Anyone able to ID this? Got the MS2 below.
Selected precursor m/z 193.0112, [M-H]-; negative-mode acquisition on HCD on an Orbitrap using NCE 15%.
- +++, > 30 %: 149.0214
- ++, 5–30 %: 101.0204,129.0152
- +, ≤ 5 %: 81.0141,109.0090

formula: C7H5F3O3
smiles: O=C(O)Cc1cc(C(F)(F)F)co1
